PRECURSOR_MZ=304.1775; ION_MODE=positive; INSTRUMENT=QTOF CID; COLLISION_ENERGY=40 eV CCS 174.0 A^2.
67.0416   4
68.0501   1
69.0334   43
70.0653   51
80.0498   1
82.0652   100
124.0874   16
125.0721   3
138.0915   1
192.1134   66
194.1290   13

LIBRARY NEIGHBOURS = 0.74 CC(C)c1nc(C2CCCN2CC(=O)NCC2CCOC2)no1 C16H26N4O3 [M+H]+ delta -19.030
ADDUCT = [M+H]+
CANDIDATE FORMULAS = C15H21N5O2 (+2.3 ppm), C14H26ClN3O2 (-3.7 ppm), C15H29NOS2 (+3.8 ppm); 14 CHNOPSFCl formulas within 10 ppm
FORMULA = C15H21N5O2
FRAGMENTS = 194.1290 C10H16N3O+; 192.1134 C10H14N3O+; 124.0874 C6H10N3+; 82.0652 C5H8N+; 70.0653 C4H8N+; 67.0416 C4H5N+
GROUPS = tertiary amine, pyrrolidine
SMILES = CC(C)c1nnc(CN2CCCC2c2noc(C3CC3)n2)o1
